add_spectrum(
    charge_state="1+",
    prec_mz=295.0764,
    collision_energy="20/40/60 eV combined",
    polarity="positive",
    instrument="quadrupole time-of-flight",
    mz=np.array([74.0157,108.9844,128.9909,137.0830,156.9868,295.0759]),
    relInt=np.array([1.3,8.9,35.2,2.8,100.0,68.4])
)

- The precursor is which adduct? [M+H]+
- Neutral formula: C13H12ClFN4O
- Can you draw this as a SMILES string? O=C(c1cc(Cl)ccc1F)N1CCC(c2nnc[nH]2)C1
